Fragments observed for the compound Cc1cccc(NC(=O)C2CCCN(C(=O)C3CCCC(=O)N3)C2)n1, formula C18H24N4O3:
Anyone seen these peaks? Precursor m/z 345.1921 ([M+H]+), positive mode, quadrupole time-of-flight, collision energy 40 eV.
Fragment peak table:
84.0814 | 31% = C5H10N+
92.0503 | 5% = C6H6N+
98.0607 | 76% = C5H8NO+
109.0295 | 4% = C6H5O2+
109.0768 | 89% = C6H9N2+
112.0764 | 100% = C6H10NO+
121.0769 | 22% = C7H9N2+
126.0558 | 6% = C6H8NO2+
135.0563 | 2% = C7H7N2O+
163.0873 | 4% = C9H11N2O+
191.1187 | 26% = C11H15N2O+
193.1351 | 2% = C11H17N2O+
202.1347 | 12% = C12H16N3+
209.1293 | 3% = C11H17N2O2+
219.1137 | 75% = C12H15N2O2+
220.0971 | 2% = C12H14NO3+
220.1453 | 23% = C12H18N3O+
234.1242 | 2% = C12H16N3O2+
237.1246 | 6% = C12H17N2O3+
345.1917 | 9% = C18H25N4O3+
CCS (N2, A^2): 174.9
